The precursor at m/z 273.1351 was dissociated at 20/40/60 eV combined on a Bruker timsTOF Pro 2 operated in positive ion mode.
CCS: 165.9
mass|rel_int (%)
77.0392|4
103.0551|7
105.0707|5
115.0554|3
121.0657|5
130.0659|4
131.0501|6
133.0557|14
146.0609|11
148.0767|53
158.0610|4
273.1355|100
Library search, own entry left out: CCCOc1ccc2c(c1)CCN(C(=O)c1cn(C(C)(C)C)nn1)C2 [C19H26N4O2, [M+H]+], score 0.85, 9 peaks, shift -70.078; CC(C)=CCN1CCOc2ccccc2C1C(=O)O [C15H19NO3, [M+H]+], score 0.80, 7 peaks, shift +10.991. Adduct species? [M+H]+. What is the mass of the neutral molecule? 272.1273. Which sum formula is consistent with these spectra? C14H16N4O2. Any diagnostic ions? 77.0392 = phenyl. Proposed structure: CCn1nncc1C(=O)N1CCc2ccc(O)cc2C1. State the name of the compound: 2-(1-ethyl-1H-1,2,3-triazole-5-carbonyl)-1,2,3,4-tetrahydroisoquinolin-7-ol.
